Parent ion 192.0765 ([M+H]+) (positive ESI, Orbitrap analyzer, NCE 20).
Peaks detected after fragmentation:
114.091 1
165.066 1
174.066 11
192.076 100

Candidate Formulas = C9H9N3O2 (-1.3 ppm)
Formula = C9H9N3O2
Neutral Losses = H2O (water) to 174.066
Rdbe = 7
Name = 2,7-dimethylpyrazolo[1,5-a]pyrimidine-6-carboxylic acid
Smiles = Cc1cc2ncc(C(=O)O)c(C)n2n1
